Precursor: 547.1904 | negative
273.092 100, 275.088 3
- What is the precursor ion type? [2M-H]-
- Top-ranked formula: C12H14N6S
- MS2 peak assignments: 273.092 C12H13N6S-
- MS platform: Bruker timsTOF Pro 2
- Collision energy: 20 eV
- CCS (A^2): 233.1
